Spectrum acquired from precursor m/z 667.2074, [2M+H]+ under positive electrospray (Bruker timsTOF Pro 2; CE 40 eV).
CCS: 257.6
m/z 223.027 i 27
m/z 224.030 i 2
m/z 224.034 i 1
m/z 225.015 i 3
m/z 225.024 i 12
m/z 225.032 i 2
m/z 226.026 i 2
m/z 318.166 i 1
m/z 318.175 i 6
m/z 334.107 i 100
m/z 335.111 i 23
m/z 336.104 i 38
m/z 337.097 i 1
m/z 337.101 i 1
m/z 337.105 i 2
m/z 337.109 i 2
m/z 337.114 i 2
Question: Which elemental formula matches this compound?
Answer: C15H16ClN5O2
Question: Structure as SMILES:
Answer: CCn1cc(NC(=O)c2cc(N3CCNC3=O)ccc2Cl)cn1
Question: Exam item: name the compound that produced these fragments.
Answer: 2-chloro-N-(1-ethyl-1H-pyrazol-4-yl)-5-(2-oxoimidazolidin-1-yl)benzamide
